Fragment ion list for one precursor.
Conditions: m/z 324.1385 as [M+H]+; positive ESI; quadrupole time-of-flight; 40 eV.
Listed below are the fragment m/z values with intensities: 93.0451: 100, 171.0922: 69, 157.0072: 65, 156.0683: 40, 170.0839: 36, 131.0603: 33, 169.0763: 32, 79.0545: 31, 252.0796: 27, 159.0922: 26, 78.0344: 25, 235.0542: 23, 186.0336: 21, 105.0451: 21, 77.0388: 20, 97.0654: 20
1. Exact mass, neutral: 323.1304
2. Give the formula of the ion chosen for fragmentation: C15H22N3O3S+
3. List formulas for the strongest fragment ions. 171.0922 C11H11N2+, 157.0072 C5H5N2O2S+, 93.0451 C5H5N2+
4. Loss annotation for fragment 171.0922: C4H11NO3S
5. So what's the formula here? C15H21N3O3S
6. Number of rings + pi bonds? 7
7. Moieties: alcohol, aniline nitrogen, sulfonamide, pyridine, piperidine, pyrrolidine
8. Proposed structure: O=S(=O)(NCC1CC1)c1cccnc1N1CC2CC2(CO)C1
